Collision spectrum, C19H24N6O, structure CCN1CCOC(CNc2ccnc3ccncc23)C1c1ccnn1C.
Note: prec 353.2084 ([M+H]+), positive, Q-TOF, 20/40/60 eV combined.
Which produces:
 m/z (Th)     Abund
  125.071         8
  130.053         3
  131.061        10
  157.063         5
  158.072       100
  196.145         3
  208.145         2
  353.209        62
Collision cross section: 185.6
